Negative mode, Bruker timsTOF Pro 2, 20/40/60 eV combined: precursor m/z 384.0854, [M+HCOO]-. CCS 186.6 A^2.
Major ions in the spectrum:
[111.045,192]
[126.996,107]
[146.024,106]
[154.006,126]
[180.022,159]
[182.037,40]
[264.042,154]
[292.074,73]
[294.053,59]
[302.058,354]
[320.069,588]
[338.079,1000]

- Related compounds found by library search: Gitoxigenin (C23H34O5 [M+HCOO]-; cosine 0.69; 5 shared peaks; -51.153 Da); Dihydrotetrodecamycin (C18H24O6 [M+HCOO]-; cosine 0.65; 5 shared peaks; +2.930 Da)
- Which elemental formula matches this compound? C16H18ClNO5
- Formula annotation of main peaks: 338.079 C16H17ClNO5-, 320.069 C16H15ClNO4-, 302.058 C16H13ClNO3-
- Proposed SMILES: O=C(NC1CCOc2c(Cl)cccc21)C1=CC(O)C(O)C(O)C1
